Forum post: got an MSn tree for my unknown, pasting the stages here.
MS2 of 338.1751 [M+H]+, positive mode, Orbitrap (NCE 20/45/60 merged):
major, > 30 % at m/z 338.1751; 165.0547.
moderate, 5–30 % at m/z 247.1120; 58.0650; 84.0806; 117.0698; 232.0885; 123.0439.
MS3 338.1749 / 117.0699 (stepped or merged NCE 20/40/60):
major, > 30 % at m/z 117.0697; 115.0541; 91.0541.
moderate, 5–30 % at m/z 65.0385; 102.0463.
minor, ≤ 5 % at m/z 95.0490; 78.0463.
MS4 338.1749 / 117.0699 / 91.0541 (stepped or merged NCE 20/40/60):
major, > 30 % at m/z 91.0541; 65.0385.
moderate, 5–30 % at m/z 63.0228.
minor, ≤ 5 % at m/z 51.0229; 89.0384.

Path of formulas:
C21H24NO3+, minus C12H15NO3 gives C9H9+, minus C2H2 gives C7H7+
FORMULA	C21H23NO3
CLASS	Benzoxepines / Dibenzoxepines
NAME	Olopatadine
SMILES	CN(C)CCC=C1c2ccccc2COc2ccc(CC(=O)O)cc21
